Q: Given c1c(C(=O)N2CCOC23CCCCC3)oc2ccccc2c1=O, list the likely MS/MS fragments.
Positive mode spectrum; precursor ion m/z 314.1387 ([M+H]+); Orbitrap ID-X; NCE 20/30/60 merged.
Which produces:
[68.049,3.3][C4H6N+] [89.038,17.1] [117.033,3.6][C8H5O+] [121.028,5.3][C7H5O2+] [145.028,2.8][C9H5O2+] [147.044,3.4][C9H7O2+] [160.052,4.2] [161.060,14.5] [172.039,6.4][C10H6NO2+] [173.023,3.7][C10H5O3+] [188.070,7.6][C11H10NO2+] [216.066,100.0][C12H10NO3+] [314.139,15.0][C18H20NO4+]
